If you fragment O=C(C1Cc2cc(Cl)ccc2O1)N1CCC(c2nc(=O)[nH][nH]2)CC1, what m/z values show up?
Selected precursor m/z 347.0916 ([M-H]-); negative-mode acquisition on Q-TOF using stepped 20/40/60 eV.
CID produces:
150.9947 : 4 "C8H4ClO-", 153.0108 : 16 "C8H6ClO-", 167.0939 : 89 "C7H11N4O-", 178.9903 : 2 "C9H4ClO2-", 196.0173 : 2 "C9H7ClNO2-", 347.0918 : 100 "C16H16ClN4O3-"
Collision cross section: 190.0
